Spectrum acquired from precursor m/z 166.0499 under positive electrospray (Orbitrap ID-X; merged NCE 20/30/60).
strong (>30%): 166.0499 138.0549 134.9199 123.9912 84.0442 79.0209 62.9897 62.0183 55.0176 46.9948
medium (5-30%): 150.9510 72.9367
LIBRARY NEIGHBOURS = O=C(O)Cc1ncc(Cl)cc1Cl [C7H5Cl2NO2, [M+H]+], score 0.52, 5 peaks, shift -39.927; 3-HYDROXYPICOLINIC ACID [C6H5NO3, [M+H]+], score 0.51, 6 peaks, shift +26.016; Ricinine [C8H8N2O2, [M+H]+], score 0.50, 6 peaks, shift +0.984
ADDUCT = [M+H-H2O]+
FORMULA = C8H9NO4
SMILES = Cc1cc(O)cc(=O)n1CC(=O)O
